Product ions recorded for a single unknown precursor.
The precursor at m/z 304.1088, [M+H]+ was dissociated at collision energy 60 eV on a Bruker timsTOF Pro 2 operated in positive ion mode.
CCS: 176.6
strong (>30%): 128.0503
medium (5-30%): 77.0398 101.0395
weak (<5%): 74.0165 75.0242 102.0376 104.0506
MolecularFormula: C18H13N3O2. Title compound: N-(2-oxo-2,3-dihydro-1H-indol-5-yl)quinoline-2-carboxamide. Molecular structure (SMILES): O=C1Cc2cc(NC(=O)c3ccc4ccccc4n3)ccc2N1.
